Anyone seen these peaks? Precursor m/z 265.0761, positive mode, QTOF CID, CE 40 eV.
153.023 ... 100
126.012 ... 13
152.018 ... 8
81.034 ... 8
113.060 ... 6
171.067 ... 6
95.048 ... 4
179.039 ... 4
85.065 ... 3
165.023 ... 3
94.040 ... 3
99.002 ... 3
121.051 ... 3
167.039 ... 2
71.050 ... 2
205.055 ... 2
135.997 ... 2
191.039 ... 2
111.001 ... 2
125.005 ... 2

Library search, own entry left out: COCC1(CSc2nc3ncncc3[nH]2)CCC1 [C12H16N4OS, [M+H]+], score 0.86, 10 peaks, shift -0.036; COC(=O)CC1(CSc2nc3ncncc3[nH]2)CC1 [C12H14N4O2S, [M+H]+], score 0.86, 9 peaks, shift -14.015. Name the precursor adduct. [M+H]+. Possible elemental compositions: C11H12N4O2S (+2.8 ppm), C10H14ClFN2O3 (+4.3 ppm), C10H14ClF5 (-6.0 ppm), C10H16O6S (+7.8 ppm); 29 CHNOPSFCl formulas within 10 ppm. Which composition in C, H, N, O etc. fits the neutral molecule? C11H12N4O2S. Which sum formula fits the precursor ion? C11H13N4O2S+. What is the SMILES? COC(=O)C(Sc1nc2ncncc2[nH]1)C1CC1.
